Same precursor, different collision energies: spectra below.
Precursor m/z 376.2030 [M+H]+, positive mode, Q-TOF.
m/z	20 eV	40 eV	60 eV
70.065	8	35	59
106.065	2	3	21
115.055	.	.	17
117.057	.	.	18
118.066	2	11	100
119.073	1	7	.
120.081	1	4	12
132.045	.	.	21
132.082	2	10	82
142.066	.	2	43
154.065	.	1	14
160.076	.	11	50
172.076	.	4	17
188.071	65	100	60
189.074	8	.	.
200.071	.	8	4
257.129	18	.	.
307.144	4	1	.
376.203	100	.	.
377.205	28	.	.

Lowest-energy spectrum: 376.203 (C23H26N3O2+) on top. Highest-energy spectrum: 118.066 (C8H8N+) on top.
{"formula": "C23H25N3O2", "smiles": "O=C(Nc1ccccc1CN1CCc2ccccc21)C1CC(=O)N(C2CC2)C1"}
